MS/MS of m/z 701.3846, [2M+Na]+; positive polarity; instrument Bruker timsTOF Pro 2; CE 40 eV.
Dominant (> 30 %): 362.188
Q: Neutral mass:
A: 339.1980
Q: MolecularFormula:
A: C17H29N3O2S
